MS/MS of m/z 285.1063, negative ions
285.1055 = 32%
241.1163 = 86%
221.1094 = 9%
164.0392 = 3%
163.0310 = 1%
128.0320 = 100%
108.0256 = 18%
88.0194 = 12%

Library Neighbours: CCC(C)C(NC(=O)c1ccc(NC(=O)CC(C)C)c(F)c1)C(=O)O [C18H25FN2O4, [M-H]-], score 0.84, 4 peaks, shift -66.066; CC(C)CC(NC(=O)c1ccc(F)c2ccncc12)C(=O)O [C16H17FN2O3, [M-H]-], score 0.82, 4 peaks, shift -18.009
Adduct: [M-H]-
Candidate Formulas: C13H16F2N2O3 (+2.4 ppm), C13H16F6 (-7.1 ppm), C14H23O2PS (-7.2 ppm), C11H16ClFN6 (+9.4 ppm); 30 CHNOPSFCl formulas within 10 ppm
Formula: C13H16F2N2O3
Fragments: 241.1163 C12H15F2N2O-; 128.0320 C6H4F2N-; 108.0256 C6H3FN-
Smiles: CC(C)(C)C(NC(=O)c1ccc(C(F)F)nc1)C(=O)O
Instrument: Bruker timsTOF Pro 2
Collision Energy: stepped 20/40/60 eV
Ccs: 166.0
